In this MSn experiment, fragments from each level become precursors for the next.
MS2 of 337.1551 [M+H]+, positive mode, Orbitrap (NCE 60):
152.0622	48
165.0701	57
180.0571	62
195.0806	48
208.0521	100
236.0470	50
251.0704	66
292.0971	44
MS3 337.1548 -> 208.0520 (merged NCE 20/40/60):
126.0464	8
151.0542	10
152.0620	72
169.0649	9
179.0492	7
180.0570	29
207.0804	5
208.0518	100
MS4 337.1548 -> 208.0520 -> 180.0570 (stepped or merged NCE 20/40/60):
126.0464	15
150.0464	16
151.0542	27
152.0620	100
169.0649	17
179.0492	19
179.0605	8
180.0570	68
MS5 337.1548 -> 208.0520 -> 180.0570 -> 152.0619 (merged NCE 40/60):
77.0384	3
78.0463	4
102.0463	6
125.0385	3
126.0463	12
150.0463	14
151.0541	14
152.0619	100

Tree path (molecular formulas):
C20H21N2O3+ -(C6H13N2O)-> C14H8O2+ -(CO)-> C13H8O+ -(CO)-> C12H8+
Q: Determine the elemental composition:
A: C20H20N2O3
Q: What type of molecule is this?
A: Organic oxygen compounds > Organooxygen compounds > Carbonyl compounds
Q: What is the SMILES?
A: COc1ccc2occ(C(=O)c3ccc(N=C(C)N(C)C)cc3)c2c1
